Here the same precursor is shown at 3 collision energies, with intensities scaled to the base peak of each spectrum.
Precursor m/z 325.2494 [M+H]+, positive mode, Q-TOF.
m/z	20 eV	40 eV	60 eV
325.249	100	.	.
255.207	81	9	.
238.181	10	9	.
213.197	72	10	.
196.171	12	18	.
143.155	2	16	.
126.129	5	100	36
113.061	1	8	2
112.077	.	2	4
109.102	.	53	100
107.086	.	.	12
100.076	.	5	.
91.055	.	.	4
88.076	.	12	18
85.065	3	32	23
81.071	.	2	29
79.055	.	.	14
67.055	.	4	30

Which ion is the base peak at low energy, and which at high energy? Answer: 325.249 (C18H33N2O3+) and 109.102 (C8H13+), respectively.
1. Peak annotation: 255.207 C14H27N2O2+, 213.197 C12H25N2O+, 196.171 C12H22NO+, 143.155 C8H19N2+, 126.129 C8H16N+, 109.102 C8H13+, 107.086 C8H11+, 88.076 C4H10NO+
2. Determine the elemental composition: C18H32N2O3
3. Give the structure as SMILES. O=C(NCC1CCC(CNC(=O)CCC)CC1)C1CCOCC1
